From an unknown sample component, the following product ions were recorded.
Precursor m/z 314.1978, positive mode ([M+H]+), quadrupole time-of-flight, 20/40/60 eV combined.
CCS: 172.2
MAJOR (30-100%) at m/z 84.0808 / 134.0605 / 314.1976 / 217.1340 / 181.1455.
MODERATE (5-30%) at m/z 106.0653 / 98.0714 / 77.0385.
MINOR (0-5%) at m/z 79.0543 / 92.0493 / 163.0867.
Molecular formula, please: C17H23N5O. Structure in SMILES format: Cc1ccc(CC(=O)N2CCCC(n3nc(C)nc3C)C2)cn1. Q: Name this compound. 1-[3-(3,5-dimethyl-1H-1,2,4-triazol-1-yl)piperidin-1-yl]-2-(6-methylpyridin-3-yl)ethan-1-one.
